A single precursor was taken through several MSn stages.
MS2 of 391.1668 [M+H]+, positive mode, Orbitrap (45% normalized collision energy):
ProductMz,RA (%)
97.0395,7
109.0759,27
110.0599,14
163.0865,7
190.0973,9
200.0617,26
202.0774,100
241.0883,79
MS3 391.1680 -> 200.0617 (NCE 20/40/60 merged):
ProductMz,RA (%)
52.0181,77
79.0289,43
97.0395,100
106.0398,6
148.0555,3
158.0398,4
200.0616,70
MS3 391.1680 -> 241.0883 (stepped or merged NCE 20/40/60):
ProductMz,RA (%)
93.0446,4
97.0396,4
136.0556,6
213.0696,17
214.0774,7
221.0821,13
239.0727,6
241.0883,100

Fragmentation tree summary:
C21H20FN6O+ -(C8H10N2O)-> C13H10FN4+
- What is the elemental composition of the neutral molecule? C21H19FN6O
- Proper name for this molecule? 3-{[2-(4-FLUOROPHENYL)IMIDAZO[1,2-A]PYRAZIN-3-YL]AMINO}-N-[(PYRIDIN-2-YL)METHYL]PROPANAMIDE
- Putative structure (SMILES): O=C(CCNc1c(-c2ccc(F)cc2)nc2cnccn12)NCc1ccccn1
